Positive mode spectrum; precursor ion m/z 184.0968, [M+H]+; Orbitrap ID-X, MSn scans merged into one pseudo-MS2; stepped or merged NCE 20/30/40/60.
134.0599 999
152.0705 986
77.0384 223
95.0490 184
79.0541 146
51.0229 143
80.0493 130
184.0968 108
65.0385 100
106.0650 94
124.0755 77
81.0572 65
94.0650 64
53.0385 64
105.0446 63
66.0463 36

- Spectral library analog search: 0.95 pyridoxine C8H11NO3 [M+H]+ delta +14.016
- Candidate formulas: C9H13NO3 (-0.1 ppm), C7H15F2NS (+1.1 ppm), C4H14ClN5O (+4.6 ppm)
- What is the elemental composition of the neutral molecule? C9H13NO3
- Top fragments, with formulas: 152.0705 C8H10NO2+; 134.0599 C8H8NO+; 124.0755 C7H10NO+; 106.0650 C7H8N+; 94.0650 C6H8N+; 81.0572 C5H7N+; 80.0493 C5H6N+
- Compound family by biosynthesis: Alkaloids / Nicotinic acid alkaloids
- Which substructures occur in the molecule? alcohol, methoxy, pyridine
- What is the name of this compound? Ginkgotoxin
- Assigned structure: O(C)Cc1c(CO)cnc(C)c1O
- Which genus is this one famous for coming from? Ginkgo
